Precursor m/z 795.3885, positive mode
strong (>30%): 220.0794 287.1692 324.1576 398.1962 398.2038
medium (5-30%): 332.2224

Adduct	[2M+H]+
Neutral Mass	397.1914
Formula	C21H24FN5O2
Precursor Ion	C42H49F2N10O4+
Instrument	Bruker timsTOF Pro 2
Collision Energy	40 eV
Ccs	280.1
